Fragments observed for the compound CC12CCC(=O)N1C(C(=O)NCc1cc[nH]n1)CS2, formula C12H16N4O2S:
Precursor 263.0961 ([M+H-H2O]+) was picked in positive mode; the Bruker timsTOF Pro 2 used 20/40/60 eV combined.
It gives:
strong (>30%): 81.045 [C4H5N2+] 155.065 [C7H11N2S+] 183.059 [C8H11N2OS+] 263.097 [C12H15N4OS+]
medium (5-30%): 80.050 [C5H6N+] 82.065 [C5H8N+] 94.066 [C6H8N+] 121.077 [C7H9N2+] 122.084 [C7H10N2+] 137.072 [C7H9N2O+] 138.038 [C7H8NS+] 149.071 [C8H9N2O+] 182.051 [C8H10N2OS+] 229.110 [C12H13N4O+]
weak (<5%): 136.063 [C7H8N2O+] 185.055
Collision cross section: 152.9
